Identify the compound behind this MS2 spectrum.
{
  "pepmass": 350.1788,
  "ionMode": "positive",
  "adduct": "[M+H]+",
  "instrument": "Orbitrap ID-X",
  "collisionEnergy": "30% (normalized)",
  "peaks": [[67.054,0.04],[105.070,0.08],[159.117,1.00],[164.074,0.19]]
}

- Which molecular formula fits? C19H27NO3S
- Tentative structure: Cc1cccc(C2(C(=O)N3CCCC(S(C)(=O)=O)C3)CCCC2)c1
